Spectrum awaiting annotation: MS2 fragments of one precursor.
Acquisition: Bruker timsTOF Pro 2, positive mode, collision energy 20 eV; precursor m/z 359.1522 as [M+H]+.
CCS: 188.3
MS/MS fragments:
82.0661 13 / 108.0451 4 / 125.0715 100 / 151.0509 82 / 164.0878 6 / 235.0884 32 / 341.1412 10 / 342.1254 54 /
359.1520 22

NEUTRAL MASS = 358.1441
PRECURSOR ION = C18H20FN4O3+
FRAGMENTS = 342.1254 C18H17FN3O3+, 341.1412 C18H18FN4O2+, 235.0884 C12H12FN2O2+, 164.0878 C10H11FN+, 125.0715 C6H9N2O+, 82.0661 C5H8N+
NEUTRAL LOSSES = H3N (ammonia) to 342.1254; H2O (water) to 341.1412
FORMULA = C18H19FN4O3
RDBE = 11
GROUPS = amide, lactam, benzene ring, aryl fluoride
SMILES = Cn1cc(C(N)=O)cc1C(=O)NC1CCCN(c2ccccc2F)C1=O
